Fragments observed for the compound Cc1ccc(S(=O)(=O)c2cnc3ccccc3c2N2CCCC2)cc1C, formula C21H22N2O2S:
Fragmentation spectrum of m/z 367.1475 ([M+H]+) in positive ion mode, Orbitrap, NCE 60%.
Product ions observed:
peak_mz: 129.0572 143.0729 156.0807 157.0759 169.0760 170.0836 197.1072
Abundance: 9 36 3 2 100 7 5
